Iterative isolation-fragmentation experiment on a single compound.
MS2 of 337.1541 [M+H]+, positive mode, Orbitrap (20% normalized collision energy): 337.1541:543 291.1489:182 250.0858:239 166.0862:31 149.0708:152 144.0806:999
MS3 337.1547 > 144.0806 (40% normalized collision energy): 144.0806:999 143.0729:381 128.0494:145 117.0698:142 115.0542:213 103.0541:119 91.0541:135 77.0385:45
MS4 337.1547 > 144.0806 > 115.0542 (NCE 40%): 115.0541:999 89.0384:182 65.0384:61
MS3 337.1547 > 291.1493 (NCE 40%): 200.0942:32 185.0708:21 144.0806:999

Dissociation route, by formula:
C20H21N2O3+ -(C10H11NO3)-> C10H10N+ -(CH3N)-> C9H7+
C20H21N2O3+ -(CH2O2)-> C19H19N2O+
Question: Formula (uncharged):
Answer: C20H20N2O3
Question: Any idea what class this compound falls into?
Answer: Carboxylic acids and derivatives / Amino acids, peptides, and analogues
Question: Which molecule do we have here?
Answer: EiM08-12773
Question: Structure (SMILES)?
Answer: Cc1cc2ccccc2n1CC(=O)NC(Cc1ccccc1)C(=O)O
